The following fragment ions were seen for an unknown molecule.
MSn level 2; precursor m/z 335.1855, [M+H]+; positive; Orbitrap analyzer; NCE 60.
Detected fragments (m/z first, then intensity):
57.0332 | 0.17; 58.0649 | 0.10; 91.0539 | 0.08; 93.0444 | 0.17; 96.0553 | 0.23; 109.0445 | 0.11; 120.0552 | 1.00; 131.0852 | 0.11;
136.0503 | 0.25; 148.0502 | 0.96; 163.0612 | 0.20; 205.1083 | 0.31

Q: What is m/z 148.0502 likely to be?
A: C7H6N3O+
Q: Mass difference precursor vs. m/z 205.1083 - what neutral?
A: C10H10
Q: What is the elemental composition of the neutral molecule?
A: C20H22N4O
Q: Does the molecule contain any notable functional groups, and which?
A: amide, benzene ring, pyridine
Q: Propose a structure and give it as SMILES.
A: CCCN(C(=O)c1ccc2nncn2c1)C1CCc2ccccc2C1
Q: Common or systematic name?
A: N-propyl-N-(1,2,3,4-tetrahydronaphthalen-2-yl)-[1,2,4]triazolo[4,3-a]pyridine-6-carboxamide
